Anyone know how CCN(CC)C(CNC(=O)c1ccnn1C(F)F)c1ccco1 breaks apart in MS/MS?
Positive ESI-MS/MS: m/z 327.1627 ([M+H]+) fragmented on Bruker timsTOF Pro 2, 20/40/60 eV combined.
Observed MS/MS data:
Peak m/z  int  label
74.0978  202  C4H12N+
81.0347  407
92.0505  42
95.0251  754
99.0250  63
112.0567  43
120.0456  122
131.0617  51
140.0515  61
145.0218  744  C5H3F2N2O+
158.0600  41
159.0561  40
166.0419  57
186.0637  134
187.0545  52
211.0687  69
214.0623  120  C11H8N3O2+
234.0686  993  C11H9FN3O2+
254.0742  1000  C11H10F2N3O2+
327.1636  68  C15H21F2N4O2+
CCS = 170.1
